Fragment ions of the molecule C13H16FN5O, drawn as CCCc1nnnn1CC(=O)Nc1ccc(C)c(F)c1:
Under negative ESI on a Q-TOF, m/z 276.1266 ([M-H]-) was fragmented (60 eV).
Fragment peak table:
m/z (Th);Rel. Int.
164.052;100
124.058;8
149.027;7
144.045;5
83.062;4
163.044;4
111.067;4
